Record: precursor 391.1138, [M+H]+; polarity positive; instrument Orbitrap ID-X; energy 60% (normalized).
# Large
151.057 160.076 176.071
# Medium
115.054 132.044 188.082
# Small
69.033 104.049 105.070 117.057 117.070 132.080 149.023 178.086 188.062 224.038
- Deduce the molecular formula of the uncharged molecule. C19H22N2O3S2
- Translate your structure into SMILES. O=C1CCCN1c1ccc(S(=O)(=O)NCc2csc3c2CCCC3)cc1
